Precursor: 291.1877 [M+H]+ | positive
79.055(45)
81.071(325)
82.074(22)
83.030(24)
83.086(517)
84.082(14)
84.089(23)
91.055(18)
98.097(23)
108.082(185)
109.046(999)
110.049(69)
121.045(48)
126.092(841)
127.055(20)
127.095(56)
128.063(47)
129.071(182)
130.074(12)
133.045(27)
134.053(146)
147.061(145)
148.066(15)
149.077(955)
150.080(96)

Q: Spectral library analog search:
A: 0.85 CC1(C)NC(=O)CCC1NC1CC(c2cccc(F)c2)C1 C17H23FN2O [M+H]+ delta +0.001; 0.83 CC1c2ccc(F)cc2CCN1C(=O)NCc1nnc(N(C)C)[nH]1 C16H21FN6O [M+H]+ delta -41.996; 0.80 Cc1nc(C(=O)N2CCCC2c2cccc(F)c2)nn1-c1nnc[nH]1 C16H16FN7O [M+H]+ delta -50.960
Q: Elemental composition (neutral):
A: C17H23FN2O
Q: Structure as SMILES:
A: NC(=O)C1CCCC(NC2CC(c3ccc(F)cc3)C2)C1
Q: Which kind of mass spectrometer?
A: Bruker timsTOF Pro 2
Q: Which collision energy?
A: 40 eV
Q: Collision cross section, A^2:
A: 172.6
